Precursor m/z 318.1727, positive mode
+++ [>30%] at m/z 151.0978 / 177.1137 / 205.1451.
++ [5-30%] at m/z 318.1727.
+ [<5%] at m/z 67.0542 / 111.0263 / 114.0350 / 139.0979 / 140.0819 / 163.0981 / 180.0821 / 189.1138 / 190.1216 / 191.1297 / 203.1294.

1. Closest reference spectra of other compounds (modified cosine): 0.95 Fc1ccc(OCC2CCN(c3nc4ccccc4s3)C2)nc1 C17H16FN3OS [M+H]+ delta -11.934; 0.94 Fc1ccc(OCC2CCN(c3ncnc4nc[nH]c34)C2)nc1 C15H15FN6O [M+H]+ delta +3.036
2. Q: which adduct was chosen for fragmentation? [M+H]+
3. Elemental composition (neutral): C16H20FN5O
4. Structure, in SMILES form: CN(C)c1ccnc(N2CCC(COc3ccc(F)cn3)C2)n1
5. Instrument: Orbitrap ID-X
6. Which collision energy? NCE 45
